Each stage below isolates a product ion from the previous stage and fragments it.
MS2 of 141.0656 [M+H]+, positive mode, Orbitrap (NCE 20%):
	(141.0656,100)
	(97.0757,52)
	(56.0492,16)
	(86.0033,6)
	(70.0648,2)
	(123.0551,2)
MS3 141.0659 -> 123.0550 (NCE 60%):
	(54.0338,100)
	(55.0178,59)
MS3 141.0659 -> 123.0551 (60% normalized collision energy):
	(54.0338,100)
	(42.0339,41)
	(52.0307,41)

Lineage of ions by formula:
C6H9N2O2+ -(H2O)-> C6H7N2O+
C6H9N2O2+ -(H2O)-> C6H7N2O+
Based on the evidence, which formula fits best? C6H8N2O2
Proposed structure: Cc1cc(C(=O)O)n(C)n1
